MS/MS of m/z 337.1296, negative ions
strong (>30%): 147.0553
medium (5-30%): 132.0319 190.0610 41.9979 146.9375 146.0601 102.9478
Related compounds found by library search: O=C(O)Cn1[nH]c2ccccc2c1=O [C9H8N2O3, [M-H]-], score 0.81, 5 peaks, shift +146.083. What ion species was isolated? [M-H]-. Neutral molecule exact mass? 338.1379. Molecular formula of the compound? C18H18N4O3. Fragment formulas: 190.0610 C9H8N3O2-, 147.0553 C8H7N2O-, 146.0601 C9H8NO-, 132.0319 C7H4N2O-, 41.9979 CNO-. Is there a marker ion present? 41.9979 = cyanate. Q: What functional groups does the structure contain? amide, methoxy, benzene ring, pyridine, pyrazole. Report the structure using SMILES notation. COc1ccn2ncc(C(=O)NC(Cc3ccccc3)C(N)=O)c2c1. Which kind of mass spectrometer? Orbitrap ID-X. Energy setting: 30% (normalized).
